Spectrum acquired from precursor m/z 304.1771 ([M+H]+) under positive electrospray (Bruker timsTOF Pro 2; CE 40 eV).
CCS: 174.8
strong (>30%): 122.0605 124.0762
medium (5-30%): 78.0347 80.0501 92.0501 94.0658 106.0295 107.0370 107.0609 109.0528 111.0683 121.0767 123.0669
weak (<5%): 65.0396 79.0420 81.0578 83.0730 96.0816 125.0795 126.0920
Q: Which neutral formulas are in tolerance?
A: C7H23ClFN9O (0.0 ppm), C15H21N5O2 (+1.0 ppm), C10H21F4N5O (+5.3 ppm), C15H26FNO2S (+9.9 ppm); 14 CHNOPSFCl formulas within 10 ppm
Q: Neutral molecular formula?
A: C15H21N5O2
Q: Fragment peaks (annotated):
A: 124.0762 C7H10NO+; 122.0605 C7H8NO+; 107.0609 C6H7N2+
Q: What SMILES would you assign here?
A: COc1cncc(CN2CC(OC)C(c3cn(C)nn3)C2)c1
